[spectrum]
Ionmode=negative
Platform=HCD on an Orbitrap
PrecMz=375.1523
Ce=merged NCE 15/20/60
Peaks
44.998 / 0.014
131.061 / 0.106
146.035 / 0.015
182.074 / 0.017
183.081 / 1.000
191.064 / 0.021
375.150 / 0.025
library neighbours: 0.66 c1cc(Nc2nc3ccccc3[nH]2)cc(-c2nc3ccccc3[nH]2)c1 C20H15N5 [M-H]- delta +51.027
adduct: [M-H]-
formula: C23H24N2OS
fragments: 183.081 C13H11O-, 131.061 C8H7N2-
smiles: Cc1ccccc1NC(S)=NCCOc1ccccc1Cc1ccccc1
